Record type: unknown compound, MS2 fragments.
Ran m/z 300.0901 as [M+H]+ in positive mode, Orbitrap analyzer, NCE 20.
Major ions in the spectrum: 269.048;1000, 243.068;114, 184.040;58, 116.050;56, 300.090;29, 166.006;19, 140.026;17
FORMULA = C16H14ClN3O
SMILES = c1cc(Cl)cc(C(=O)NC)c1NCc1ccc(C#N)cc1
